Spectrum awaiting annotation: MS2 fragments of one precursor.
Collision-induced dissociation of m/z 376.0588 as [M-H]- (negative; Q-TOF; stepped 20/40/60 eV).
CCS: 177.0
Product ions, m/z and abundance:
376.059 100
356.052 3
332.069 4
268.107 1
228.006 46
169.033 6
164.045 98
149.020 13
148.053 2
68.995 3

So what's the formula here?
C14H14F3N3O4S
Q: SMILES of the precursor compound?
Cc1cc(C(=O)O)cc(S(=O)(=O)Nc2cn(C)nc2C(F)(F)F)c1C
